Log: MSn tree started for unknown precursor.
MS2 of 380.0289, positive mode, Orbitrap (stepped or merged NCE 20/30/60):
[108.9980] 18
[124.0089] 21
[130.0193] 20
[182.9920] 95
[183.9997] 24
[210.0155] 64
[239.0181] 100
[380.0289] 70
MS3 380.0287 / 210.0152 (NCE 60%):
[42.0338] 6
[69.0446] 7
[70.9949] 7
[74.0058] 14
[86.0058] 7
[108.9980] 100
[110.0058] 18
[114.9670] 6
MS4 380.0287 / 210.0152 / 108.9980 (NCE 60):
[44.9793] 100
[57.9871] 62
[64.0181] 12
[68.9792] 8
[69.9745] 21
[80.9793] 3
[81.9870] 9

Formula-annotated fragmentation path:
C16H15ClN3O2S2+, minus C8H7ClO2 gives C8H8N3S2+
1. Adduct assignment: [M+H]+
2. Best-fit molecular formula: C16H14ClN3O2S2
3. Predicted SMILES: Cc1cc(Cl)ccc1OC(C)C(=O)Nc1nnc(-c2cccs2)s1
